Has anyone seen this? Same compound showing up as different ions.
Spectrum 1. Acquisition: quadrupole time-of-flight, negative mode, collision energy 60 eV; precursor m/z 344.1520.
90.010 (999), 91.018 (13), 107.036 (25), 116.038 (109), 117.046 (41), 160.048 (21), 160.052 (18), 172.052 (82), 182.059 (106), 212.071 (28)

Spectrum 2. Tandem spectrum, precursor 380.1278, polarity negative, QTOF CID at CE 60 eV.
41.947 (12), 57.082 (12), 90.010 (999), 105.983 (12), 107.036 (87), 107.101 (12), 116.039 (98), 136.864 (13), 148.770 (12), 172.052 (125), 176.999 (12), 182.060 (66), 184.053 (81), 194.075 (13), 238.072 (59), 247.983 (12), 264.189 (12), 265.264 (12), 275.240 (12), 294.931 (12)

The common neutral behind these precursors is 345.1593 from 344.1520 as [M-H]-, 345.1584 from 380.1278 as [M+Cl]-.
{"formula": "C20H19N5O", "fragments": "from the [M+Cl]- precursor, 238.072 C12H8N5O-; 107.036 C4H3N4-; 90.010 C4N3-", "name": "4-(5-amino-4-cyano-1H-pyrazol-1-yl)-N-[2-(3-methylphenyl)ethyl]benzamide", "smiles": "Cc1cccc(CCNC(=O)c2ccc(-n3ncc(C#N)c3N)cc2)c1"}
